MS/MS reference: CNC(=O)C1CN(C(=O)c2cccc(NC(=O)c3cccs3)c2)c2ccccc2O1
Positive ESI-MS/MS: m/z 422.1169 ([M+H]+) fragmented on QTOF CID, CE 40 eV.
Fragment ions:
strong (>30%): 230.028
medium (5-30%): 110.990 169.053 170.060 184.022 202.033 232.025
weak (<5%): 174.037 201.025
CCS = 196.0
